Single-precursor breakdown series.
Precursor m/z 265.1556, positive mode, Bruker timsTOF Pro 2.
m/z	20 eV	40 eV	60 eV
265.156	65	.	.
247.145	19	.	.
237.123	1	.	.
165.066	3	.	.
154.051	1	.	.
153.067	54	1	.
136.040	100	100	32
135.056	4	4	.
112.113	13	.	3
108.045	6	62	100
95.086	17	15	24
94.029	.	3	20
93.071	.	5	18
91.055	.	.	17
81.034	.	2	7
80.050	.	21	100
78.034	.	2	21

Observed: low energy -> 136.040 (C7H6NO2+) base peak; high energy -> 80.050 (C5H6N+) base peak.
1. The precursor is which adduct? [M+H]+
2. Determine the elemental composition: C14H20N2O3
3. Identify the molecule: N-(1-cyclopentyl-2-hydroxyethyl)-5-cyclopropyl-1,3-oxazole-4-carboxamide
4. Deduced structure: O=C(NC(CO)C1CCCC1)c1ncoc1C1CC1
